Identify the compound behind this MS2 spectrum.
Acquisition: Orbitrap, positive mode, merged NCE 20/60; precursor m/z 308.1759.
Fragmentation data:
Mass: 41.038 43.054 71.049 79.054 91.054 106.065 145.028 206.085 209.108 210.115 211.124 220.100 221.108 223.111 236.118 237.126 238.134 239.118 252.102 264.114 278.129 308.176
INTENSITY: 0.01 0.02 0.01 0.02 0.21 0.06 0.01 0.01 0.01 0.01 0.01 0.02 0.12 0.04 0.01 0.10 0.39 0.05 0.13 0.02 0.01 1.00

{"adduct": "[M+H]+", "fragments": "238.134 C15H16N3+; 221.108 C15H13N2+; 91.054 C7H7+", "formula": "C19H21N3O", "name": "N-[2-METHYL-5-(6-METHYL-1H-1,3-BENZODIAZOL-2-YL)PHENYL]BUTANAMIDE", "smiles": "CCCC(=O)Nc1cc(-c2nc3ccc(C)cc3[nH]2)ccc1C"}
